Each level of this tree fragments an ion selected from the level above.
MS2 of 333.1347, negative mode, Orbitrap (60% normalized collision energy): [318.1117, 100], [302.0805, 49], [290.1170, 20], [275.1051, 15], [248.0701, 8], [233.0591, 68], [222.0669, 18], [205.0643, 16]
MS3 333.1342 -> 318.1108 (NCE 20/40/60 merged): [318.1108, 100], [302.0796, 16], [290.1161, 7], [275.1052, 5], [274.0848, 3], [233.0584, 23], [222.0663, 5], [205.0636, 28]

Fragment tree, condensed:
C19H17N4O2- -(CH3)-> C18H14N4O2-
Adduct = [M-H]-
Formula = C19H18N4O2
Smiles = COc1ccc(-c2nc3ccc(C4=NNC(=O)CC4C)cc3[nH]2)cc1
Name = pimobendan
